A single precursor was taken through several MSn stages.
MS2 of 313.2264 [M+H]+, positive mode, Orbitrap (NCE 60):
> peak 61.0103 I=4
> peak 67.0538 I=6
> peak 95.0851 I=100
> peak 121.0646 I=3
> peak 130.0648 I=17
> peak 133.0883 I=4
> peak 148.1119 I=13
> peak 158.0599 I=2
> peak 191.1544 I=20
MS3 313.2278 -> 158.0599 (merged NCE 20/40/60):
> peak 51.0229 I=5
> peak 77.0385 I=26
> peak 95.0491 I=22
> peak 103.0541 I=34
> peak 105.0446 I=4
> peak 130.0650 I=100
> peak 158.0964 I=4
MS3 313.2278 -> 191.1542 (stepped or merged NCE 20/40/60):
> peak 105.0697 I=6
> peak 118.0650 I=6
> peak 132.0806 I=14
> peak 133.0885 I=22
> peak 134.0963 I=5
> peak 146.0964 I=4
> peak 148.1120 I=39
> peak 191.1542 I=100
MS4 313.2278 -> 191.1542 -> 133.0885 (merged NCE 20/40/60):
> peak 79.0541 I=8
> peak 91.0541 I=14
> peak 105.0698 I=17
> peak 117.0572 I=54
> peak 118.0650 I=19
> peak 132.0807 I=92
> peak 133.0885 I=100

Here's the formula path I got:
C20H29N2O+ -(C8H10O)-> C12H19N2+ -(C3H8N)-> C9H11N+
1. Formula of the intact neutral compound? C20H28N2O
2. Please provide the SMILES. Cc1cccc(N2CCN(C(=O)C3CC4CCC3C4)CC2)c1C
